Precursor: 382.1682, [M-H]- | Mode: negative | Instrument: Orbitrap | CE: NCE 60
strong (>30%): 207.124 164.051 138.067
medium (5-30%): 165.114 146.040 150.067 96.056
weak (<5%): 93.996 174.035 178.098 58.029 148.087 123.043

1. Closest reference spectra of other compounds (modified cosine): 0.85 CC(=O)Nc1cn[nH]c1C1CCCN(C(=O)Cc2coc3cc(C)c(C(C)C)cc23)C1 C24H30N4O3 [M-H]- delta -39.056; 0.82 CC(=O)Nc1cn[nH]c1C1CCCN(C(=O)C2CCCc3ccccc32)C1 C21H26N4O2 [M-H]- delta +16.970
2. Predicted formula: C20H22FN5O2
3. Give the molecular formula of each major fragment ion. 207.124 C10H15N4O-; 165.114 C8H13N4-; 150.067 C7H8N3O-; 146.040 C9H5FN-; 138.067 C6H8N3O-
4. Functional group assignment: amide; benzene ring; indole; piperidine; pyrazole; aryl fluoride
5. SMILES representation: CC(=O)Nc1cn[nH]c1C1CCCN(C(=O)Cc2c[nH]c3cc(F)ccc23)C1
